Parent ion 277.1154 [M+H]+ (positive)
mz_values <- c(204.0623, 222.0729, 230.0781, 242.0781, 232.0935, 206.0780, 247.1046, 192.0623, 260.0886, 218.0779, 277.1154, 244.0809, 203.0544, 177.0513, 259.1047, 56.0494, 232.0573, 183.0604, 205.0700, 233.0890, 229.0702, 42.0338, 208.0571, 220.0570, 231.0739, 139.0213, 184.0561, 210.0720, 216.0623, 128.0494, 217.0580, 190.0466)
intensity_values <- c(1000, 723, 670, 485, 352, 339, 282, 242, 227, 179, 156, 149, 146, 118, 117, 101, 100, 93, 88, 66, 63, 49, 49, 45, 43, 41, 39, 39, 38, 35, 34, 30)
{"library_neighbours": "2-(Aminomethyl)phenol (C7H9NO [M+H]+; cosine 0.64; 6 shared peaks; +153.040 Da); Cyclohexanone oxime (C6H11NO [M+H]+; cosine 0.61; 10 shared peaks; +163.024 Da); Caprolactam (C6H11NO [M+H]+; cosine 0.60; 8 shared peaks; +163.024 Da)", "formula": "C15H14F2N2O", "fragments": "242.0781 C15H10F2N+; 232.0935 C14H12F2N+; 230.0781 C14H10F2N+; 222.0729 C12H10F2NO+; 204.0623 C12H8F2N+", "smiles": "Fc1cc(F)cc(-c2cncc(C3OCCC3N)c2)c1", "name": "rac-(2R,3S)-2-[5-(3,5-difluorophenyl)pyridin-3-yl]oxolan-3-amine", "instrument": "Orbitrap ID-X", "collision_energy": "45% (normalized)"}
